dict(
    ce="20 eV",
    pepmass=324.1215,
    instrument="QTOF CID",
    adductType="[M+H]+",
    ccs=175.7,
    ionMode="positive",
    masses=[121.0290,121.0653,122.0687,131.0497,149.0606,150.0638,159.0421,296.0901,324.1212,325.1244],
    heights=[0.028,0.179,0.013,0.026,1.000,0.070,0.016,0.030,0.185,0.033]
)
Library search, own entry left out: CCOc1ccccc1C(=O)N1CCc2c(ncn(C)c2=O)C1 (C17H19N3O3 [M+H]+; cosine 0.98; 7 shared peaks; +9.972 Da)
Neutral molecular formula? C17H16F3NO2
Resolved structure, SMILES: CCOc1ccccc1C(=O)NCc1ccc(C(F)(F)F)cc1
